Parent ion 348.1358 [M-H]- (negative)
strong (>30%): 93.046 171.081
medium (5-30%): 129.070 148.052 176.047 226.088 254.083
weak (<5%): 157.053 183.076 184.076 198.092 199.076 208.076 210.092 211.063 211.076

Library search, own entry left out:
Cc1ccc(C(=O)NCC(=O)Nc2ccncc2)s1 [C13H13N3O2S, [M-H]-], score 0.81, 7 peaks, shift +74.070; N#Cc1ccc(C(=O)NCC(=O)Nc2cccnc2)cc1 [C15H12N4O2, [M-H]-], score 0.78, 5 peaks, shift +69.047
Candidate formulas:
C20H19N3O3 (+1.2 ppm), C14H25Cl2N5O (-1.5 ppm), C10H25FN3O7P (+4.8 ppm); 64 CHNOPSFCl formulas within 10 ppm
Formula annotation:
C20H19N3O3
Annotate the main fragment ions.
254.083 C15H12NO3-; 226.088 C14H12NO2-; 176.047 C8H6N3O2-; 171.081 C12H11O-; 93.046 C5H5N2-
To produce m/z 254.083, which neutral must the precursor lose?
C5H6N2
Q: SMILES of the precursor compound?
Cc1oc(-c2ccccc2)c(C(=O)NCC(=O)Nc2cccnc2)c1C
Instrument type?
Bruker timsTOF Pro 2
Which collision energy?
40 eV
Collision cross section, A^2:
191.8
